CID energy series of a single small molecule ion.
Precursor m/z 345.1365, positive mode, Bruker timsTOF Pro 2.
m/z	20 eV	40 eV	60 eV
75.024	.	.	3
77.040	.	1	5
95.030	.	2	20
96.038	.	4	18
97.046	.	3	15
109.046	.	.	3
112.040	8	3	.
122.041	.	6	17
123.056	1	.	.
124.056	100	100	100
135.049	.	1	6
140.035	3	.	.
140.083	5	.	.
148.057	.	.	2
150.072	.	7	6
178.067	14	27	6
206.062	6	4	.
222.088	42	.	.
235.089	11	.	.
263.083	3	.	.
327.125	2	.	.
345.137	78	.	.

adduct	[M+H]+
fragments	235.089 C12H12FN2O2+; 222.088 C10H12N3O3+; 178.067 C10H9FNO+; 124.056 C7H7FN+; 122.041 C7H5FN+; 97.046 C6H6F+; 95.030 C6H4F+
formula	C17H17FN4O3
smiles	O=C(NCc1nc(C2CC2)no1)C1CC(=O)N(c2ccc(F)cc2)C1
